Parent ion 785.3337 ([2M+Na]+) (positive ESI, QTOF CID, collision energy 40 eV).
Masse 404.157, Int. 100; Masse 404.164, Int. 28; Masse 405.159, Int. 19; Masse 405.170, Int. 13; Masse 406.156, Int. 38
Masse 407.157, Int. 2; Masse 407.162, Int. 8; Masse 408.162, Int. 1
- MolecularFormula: C20H28ClNO4
